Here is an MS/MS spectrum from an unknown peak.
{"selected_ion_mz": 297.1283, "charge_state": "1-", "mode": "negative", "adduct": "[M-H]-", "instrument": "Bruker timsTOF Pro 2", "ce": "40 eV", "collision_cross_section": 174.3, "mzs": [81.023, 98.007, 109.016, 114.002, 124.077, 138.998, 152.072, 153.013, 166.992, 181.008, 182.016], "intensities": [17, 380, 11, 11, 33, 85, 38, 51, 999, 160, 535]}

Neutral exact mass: 298.1351
Precursor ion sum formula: C14H21N2O3S-
Fragment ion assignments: 182.016 C7H6N2O2S-, 181.008 C7H5N2O2S-, 166.992 C6H3N2O2S-, 153.013 C6H5N2OS-, 152.072 C8H10NO2-, 138.998 C5H3N2OS-, 124.077 C7H10NO-, 98.007 C4H4NS-
What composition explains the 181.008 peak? C7H5N2O2S-
Seeing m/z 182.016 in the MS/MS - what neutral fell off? C7H15O
Write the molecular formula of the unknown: C14H22N2O3S
Unsaturation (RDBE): 5
Groups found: amide, alcohol
Proposed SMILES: CCOC1CC(O)(CNC(=O)c2csnc2C)C1(C)C
